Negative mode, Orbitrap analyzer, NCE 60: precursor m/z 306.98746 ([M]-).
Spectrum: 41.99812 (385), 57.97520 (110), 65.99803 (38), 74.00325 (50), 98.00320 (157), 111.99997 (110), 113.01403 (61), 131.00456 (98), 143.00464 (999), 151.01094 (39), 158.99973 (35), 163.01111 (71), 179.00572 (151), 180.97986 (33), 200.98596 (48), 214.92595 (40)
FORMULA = C9H4F3N3O4S
RDBE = 8
SMILES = NC(=O)c1sc2c([N+](=O)[O-])cc(C(F)(F)F)cc2[n+]1[O-]
NAME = CYCLAPOLIN 9
